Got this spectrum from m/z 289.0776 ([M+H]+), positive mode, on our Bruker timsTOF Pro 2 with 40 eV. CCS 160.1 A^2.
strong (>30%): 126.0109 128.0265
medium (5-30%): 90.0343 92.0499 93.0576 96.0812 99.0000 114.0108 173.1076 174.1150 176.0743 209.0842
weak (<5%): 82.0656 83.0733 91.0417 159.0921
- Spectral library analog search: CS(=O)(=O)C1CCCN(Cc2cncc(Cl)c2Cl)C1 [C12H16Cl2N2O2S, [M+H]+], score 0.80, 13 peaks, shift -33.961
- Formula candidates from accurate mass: C9H20O6S2 (+0.7 ppm), C12H17ClN2O2S (+1.4 ppm), C9H18ClFN2O3S (-2.6 ppm), C9H15ClF2N2O4 (+5.1 ppm); 51 CHNOPSFCl formulas within 10 ppm
- Give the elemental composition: C12H17ClN2O2S
- m/z 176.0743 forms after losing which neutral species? C5H4ClN
- Structure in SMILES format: CS(=O)(=O)C1CCCN(Cc2cnccc2Cl)C1
